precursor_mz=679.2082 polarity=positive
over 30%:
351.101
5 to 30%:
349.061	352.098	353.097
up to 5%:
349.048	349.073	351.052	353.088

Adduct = [2M+Na]+
Formula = C14H20N2O5S
Rdbe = 6
Instrument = Bruker timsTOF Pro 2
Collision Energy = 20 eV
Ccs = 248.9
